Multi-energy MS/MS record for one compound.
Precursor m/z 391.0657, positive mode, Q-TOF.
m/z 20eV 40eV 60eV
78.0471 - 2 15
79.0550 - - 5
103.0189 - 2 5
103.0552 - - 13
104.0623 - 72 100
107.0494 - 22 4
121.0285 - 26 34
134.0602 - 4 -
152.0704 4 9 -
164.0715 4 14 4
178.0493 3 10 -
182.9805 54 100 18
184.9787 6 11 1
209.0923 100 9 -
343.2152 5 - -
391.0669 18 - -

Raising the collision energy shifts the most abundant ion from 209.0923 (C10H13N2O3+) to 104.0623 (C8H8+).
What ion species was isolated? [M+H]+
Which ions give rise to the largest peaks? 209.0923 C10H13N2O3+, 182.9805 C8H8Br+, 178.0493 C9H8NO3+, 164.0715 C9H10NO2+, 121.0285 C7H5O2+, 107.0494 C7H7O+, 104.0623 C8H8+, 103.0552 C8H7+
Provide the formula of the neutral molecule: C18H19BrN2O3
Q: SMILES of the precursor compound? CNC(=O)c1ccc(OCC(=O)NC(C)c2ccc(Br)cc2)cc1
